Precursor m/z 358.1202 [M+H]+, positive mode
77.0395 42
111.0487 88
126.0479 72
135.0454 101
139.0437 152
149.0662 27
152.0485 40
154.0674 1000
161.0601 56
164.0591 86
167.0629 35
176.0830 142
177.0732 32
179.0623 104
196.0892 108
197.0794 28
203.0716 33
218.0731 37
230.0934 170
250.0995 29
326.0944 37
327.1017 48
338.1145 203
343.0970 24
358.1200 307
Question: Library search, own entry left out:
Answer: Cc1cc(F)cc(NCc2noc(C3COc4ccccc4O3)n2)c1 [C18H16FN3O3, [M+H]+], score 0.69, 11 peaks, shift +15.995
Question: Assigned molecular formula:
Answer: C18H16FN3O4
Question: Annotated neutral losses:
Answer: FH (hydrogen fluoride) to 338.1145, CH4O (methanol) to 326.0944
Question: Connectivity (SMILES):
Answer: COc1ccc(F)c(NCc2noc(C3COc4ccccc4O3)n2)c1
Question: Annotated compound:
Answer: N-{[5-(2,3-dihydro-1,4-benzodioxin-2-yl)-1,2,4-oxadiazol-3-yl]methyl}-2-fluoro-5-methoxyaniline
Question: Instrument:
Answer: Bruker timsTOF Pro 2
Question: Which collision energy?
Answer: stepped 20/40/60 eV
Question: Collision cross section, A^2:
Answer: 180.5
